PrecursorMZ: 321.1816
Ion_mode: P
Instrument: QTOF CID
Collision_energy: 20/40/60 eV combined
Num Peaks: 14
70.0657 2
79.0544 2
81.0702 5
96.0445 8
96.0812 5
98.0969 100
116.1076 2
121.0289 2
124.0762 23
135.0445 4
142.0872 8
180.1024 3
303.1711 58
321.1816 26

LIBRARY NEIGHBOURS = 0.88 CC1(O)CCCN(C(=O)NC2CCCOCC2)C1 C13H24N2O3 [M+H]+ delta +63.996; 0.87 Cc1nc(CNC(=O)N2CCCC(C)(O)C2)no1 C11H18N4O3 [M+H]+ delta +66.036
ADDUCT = [M+H]+
FORMULA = C17H24N2O4
PRECURSOR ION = C17H25N2O4+
SMILES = C1CCC(C)(O)CN1C(=O)NCCC1COc2ccccc2O1
